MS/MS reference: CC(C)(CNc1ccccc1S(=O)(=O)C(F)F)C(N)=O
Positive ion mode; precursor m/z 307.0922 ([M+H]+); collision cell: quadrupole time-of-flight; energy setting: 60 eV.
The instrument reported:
65.039 (int. 10)
77.038 (int. 6)
78.046 (int. 12)
80.050 (int. 70)
90.034 (int. 14)
91.042 (int. 11)
92.050 (int. 39)
97.011 (int. 18)
104.050 (int. 100)
106.995 (int. 4)
109.011 (int. 32)
111.006 (int. 3)
112.021 (int. 2)
119.037 (int. 45)
124.022 (int. 49)
126.018 (int. 3)
132.082 (int. 4)
134.006 (int. 35)
140.017 (int. 13)
152.016 (int. 14)
Collision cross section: 160.5
